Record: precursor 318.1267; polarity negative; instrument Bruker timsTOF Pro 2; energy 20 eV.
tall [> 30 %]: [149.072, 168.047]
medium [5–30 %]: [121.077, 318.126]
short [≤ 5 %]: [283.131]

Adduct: [M-H]-
Formula: C16H18FN3O3
Precursor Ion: C16H17FN3O3-
Fragments: 168.047 C8H7FNO2-, 149.072 C8H9N2O-, 121.077 C7H9N2-
Smiles: COc1ccc(F)cc1C(=O)NC1(c2nc(C)c[nH]2)CCOC1
Name: 5-fluoro-2-methoxy-N-[3-(4-methyl-1H-imidazol-2-yl)oxolan-3-yl]benzamide
